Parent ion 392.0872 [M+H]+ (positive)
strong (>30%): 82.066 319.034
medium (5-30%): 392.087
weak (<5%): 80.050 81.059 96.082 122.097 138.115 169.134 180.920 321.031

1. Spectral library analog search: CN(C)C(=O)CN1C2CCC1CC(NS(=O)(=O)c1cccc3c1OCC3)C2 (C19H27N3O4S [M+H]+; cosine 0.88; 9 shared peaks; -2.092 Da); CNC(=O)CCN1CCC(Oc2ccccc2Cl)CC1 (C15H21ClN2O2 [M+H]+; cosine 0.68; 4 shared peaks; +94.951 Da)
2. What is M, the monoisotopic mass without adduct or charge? 391.0791
3. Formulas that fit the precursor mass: C15H22ClN3O3S2 (+2.1 ppm), C17H14FN3O7 (-4.2 ppm), C13H21ClF2NO6P (+9.2 ppm); 175 CHNOPSFCl formulas within 10 ppm
4. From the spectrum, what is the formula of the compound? C15H22ClN3O3S2
5. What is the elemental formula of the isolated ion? C15H23ClN3O3S2+
6. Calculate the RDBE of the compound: 6
7. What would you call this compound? 2-[3-(3-chlorothiophene-2-sulfonamido)-8-azabicyclo[3.2.1]octan-8-yl]-N,N-dimethylacetamide
8. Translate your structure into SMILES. CN(C)C(=O)CN1C2CCC1CC(NS(=O)(=O)c1sccc1Cl)C2
9. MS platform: Bruker timsTOF Pro 2
10. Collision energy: 40 eV
11. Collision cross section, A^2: 190.2
